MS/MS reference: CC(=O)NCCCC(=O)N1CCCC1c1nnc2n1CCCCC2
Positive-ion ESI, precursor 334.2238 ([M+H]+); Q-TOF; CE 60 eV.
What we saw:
190.135:16 138.104:100 135.079:6 134.072:9 96.056:29 87.045:5 86.061:87 83.048:5
Collision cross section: 177.3
